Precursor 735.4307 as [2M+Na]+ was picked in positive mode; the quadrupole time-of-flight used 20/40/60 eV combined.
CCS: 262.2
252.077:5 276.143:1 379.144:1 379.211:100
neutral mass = 356.2212
formula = C20H28N4O2
precursor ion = C40H56N8NaO4+
smiles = COc1ccc(-n2ccc(CNC(=O)N(C)C3CCC(C)CC3)n2)cc1
